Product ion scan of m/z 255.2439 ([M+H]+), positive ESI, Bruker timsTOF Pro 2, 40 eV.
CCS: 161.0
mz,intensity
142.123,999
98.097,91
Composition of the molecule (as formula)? C15H30N2O
Neutral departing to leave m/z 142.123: C7H15N
Elucidated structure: OCCN1CCC(CNC2CCCCCC2)CC1
